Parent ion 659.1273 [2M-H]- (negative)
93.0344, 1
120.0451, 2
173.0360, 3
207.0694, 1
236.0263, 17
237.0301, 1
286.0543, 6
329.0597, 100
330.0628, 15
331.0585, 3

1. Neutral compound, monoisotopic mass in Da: 330.0674
2. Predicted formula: C16H14N2O4S
3. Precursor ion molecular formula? C32H27N4O8S2-
4. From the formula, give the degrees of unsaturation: 11
5. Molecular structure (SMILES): CS(=O)(=O)c1ccc(-c2noc(Cc3ccc(O)cc3)n2)cc1
6. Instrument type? Bruker timsTOF Pro 2
7. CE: stepped 20/40/60 eV
8. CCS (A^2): 255.8
